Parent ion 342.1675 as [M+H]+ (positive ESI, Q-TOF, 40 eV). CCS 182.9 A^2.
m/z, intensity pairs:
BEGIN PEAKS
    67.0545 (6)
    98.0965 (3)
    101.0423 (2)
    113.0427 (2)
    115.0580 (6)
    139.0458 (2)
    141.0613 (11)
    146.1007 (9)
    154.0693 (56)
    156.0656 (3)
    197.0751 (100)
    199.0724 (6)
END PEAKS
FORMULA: C16H27N3OS2
SMILES: CCc1nc(CCNC(=O)N(C)C2CCC(SC)C2)sc1C
NAME: 3-[2-(4-ethyl-5-methyl-1,3-thiazol-2-yl)ethyl]-1-methyl-1-[3-(methylsulfanyl)cyclopentyl]urea
